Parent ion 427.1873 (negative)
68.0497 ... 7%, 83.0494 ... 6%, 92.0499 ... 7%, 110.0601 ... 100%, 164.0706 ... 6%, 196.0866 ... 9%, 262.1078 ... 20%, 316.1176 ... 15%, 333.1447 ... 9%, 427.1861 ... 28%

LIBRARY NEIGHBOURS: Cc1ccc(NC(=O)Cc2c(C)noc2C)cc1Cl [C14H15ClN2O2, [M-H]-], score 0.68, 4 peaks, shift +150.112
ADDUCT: [M-H]-
NEUTRAL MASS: 428.1961
CANDIDATE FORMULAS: C26H33ClOS (+1.2 ppm), C24H24N6O2 (-3.5 ppm), C13H29ClF4N6O3 (+4.7 ppm); 65 CHNOPSFCl formulas within 5 ppm
FORMULA: C24H24N6O2
PRECURSOR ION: C24H23N6O2-
SMILES: Cc1ccc(CNC(=O)CCc2nnc3c4cc(-c5ccc(C)c(C)c5)nn4ccn23)o1
INSTRUMENT: Orbitrap ID-X
COLLISION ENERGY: stepped or merged NCE 20/30/60
